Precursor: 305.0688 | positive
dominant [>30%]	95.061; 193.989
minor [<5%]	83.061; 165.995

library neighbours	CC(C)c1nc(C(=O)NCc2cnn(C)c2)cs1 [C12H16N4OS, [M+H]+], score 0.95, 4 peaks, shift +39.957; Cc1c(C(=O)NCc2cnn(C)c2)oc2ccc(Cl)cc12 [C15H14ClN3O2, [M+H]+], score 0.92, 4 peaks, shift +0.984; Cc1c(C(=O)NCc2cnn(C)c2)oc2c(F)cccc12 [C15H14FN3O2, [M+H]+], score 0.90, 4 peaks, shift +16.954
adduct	[M+H]+
formula	C11H11F3N4OS
precursor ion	C11H12F3N4OS+
fragments	193.989 C6H3F3NOS+; 83.061 C4H7N2+
name	4-methyl-N-[(1-methyl-1H-pyrazol-5-yl)methyl]-2-(trifluoromethyl)-1,3-thiazole-5-carboxamide
smiles	Cc1nc(C(F)(F)F)sc1C(=O)NCc1ccnn1C
instrument	Bruker timsTOF Pro 2
collision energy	40 eV
ccs	170.2
